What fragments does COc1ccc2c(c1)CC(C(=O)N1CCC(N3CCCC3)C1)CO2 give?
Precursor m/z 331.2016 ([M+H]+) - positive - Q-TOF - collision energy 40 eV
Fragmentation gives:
intense [over 30%]: 163.076 [C10H11O2+] 135.081 [C9H11O+] 113.108 [C6H13N2+] | moderate [5 to 30%]: 303.171 [C17H23N2O3+] 141.139 [C8H17N2+] 70.066 [C4H8N+] 96.082 [C6H10N+] 105.071 [C8H9+] 112.100 [C6H12N2+] 124.113 [C8H14N+] 260.129 [C15H18NO3+] 234.113 [C13H16NO3+] 103.055 [C8H7+] | faint [up to 5%]: 124.076 [C7H10NO+] 96.045 [C5H6NO+] 107.050 [C7H7O+] 98.061 [C5H8NO+] 72.082 [C4H10N+] 331.203 [C19H27N2O3+] 148.053 [C9H8O2+]
